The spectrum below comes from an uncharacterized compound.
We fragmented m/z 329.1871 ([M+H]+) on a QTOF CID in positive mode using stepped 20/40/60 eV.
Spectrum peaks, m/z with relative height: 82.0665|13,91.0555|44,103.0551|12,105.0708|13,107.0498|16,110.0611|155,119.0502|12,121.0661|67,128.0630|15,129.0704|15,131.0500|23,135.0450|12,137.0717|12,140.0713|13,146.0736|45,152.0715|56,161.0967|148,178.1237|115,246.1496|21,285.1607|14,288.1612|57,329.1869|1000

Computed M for [M+H]+: 329.1871 - 1.0073 = 328.1798
10 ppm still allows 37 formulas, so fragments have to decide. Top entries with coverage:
C12H24N8OS +1.4 ppm, 100%
C19H24N2O3 +3.4 ppm, 100%
C14H25ClN6O +6.1 ppm, 94%
C13H25N6O2P +6.6 ppm, 100%
C12H21FN8O2 +8.1 ppm, 100%
Coverage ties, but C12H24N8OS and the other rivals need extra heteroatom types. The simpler C19H24N2O3 is right (+3.4 ppm; RDBE 9).
Given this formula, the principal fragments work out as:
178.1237 C11H16NO+, loss of C8H9NO2
161.0967 C11H13O+, loss of C8H12N2O2
152.0715 C8H10NO2+, loss of C11H15NO
146.0736 C10H10O+, loss of C9H15N2O2
121.0661 C8H9O+, loss of C11H16N2O2
110.0611 C6H8NO+, loss of C13H17NO2
91.0555 C7H7+, loss of C12H18N2O3; benzyl/tropylium
ID: COc1ccc(C2CCN(C(=O)CCc3c(C)noc3C)C2)cc1  FORMULA: C19H24N2O3
